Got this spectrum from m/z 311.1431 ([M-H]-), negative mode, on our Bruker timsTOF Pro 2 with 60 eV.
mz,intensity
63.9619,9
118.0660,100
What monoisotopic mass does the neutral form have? 312.1508. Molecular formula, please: C15H24N2O3S. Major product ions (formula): 118.0660 C8H8N-; 63.9619 O2S-. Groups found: tertiary amine, aniline nitrogen, sulfonamide, benzene ring, morpholine. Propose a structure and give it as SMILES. CCCS(=O)(=O)Nc1cc(CN2CCOCC2)ccc1C.
